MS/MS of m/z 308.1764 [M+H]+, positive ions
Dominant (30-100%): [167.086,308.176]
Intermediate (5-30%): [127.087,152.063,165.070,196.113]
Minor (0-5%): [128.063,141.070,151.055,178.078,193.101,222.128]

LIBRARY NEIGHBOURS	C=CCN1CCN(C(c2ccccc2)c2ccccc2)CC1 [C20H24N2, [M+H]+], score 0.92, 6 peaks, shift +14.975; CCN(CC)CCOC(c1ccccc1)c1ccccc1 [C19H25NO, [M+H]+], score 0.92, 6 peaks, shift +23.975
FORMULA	C19H21N3O
FRAGMENTS	196.113 C14H14N+; 167.086 C13H11+; 165.070 C13H9+; 152.063 C12H8+; 127.087 C6H11N2O+
SMILES	O=C1NCCN1C1CN(Cc2cccc(-c3ccccc3)c2)C1
INSTRUMENT	Bruker timsTOF Pro 2
COLLISION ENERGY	stepped 20/40/60 eV
CCS	181.1
